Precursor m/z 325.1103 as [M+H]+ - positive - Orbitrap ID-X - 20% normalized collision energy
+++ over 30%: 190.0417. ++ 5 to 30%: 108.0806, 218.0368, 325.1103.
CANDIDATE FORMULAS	C19H17ClN2O (+0.3 ppm), C13H22Cl2F4 (-1.4 ppm), C8H15F2N8O2P (+2.0 ppm), C16H18ClFN2O2 (-3.3 ppm), C9H17F5N4OS (-4.0 ppm); 33 CHNOPSFCl formulas within 5 ppm
FORMULA	C19H17ClN2O
FRAGMENTS	218.0368 C12H9ClNO+; 190.0417 C11H9ClN+; 108.0806 C7H10N+
SMILES	Cc1ccccc1NC(=O)Cc1cccn1-c1ccc(Cl)cc1
NAME	2-[1-(4-chlorophenyl)-1H-pyrrol-2-yl]-N-(2-methylphenyl)acetamide
